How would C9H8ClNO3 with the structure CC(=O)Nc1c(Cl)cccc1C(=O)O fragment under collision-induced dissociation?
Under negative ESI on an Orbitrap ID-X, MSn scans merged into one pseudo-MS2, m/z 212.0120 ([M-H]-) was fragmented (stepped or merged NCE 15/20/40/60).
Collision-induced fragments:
- STRONG, > 30 %: 126.011, 90.035
- MEDIUM, 5–30 %: 212.011, 50.003
- WEAK, ≤ 5 %: 170.001
